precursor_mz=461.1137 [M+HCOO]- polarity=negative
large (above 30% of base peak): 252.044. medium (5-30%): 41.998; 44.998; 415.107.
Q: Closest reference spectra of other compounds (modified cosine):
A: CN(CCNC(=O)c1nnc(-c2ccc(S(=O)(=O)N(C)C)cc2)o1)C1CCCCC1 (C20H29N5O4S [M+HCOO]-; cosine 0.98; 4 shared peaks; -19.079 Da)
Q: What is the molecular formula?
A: C19H20N4O5S
Q: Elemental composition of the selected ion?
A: C20H21N4O7S-
Q: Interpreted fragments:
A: 415.107 C19H19N4O5S-; 252.044 C10H10N3O3S-; 41.998 CNO-
Q: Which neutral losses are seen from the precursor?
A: CH2O2 (formic acid from the adduct) to 415.107
Q: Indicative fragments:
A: 41.998 = cyanate
Q: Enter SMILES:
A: COc1ccccc1CNC(=O)c1nnc(-c2ccc(S(=O)(=O)N(C)C)cc2)o1
Q: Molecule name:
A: 5-[4-(DIMETHYLSULFAMOYL)PHENYL]-N-[(2-METHOXYPHENYL)METHYL]-1,3,4-OXADIAZOLE-2-CARBOXAMIDE
Q: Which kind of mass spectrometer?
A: Orbitrap ID-X
Q: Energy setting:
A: 15% (normalized)
